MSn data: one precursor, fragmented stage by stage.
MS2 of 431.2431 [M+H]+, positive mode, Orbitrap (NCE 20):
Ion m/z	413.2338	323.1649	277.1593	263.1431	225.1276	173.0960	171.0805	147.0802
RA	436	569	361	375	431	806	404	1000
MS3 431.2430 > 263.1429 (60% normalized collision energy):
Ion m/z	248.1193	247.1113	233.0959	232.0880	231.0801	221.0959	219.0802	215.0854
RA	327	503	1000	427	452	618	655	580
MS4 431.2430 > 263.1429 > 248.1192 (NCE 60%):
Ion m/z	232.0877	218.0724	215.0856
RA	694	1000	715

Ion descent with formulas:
C25H35O6+ -(C6H16O5)-> C19H19O+ -(CH3)-> C18H16O+
Deduce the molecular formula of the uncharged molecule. C25H34O6
Chemical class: Hydroxysteroids
Structure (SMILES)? C12CC3C4CCC5=CC(=O)C=CC5(C)C4C(O)CC3(C)C1(C(=O)CO)OC(CCC)O2
Give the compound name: budesonide
